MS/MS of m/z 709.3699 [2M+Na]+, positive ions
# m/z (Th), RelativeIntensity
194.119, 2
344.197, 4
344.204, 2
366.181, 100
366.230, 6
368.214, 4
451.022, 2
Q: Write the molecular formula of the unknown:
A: C19H25N3O3
Q: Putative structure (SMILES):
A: CCOc1cc2c(cc1NC(=O)CCc1cn(C)nc1C)OC(C)C2
Q: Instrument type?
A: Bruker timsTOF Pro 2
Q: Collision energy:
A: 20/40/60 eV combined
Q: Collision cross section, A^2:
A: 248.8
